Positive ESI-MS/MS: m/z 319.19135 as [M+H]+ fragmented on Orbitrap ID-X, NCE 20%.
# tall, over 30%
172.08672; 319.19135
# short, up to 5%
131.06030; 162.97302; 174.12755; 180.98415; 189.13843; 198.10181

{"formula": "C20H22N4", "rdbe": "12", "smiles": "c1ccc(CCN2CCN(c3ncnc4ccccc34)CC2)cc1"}
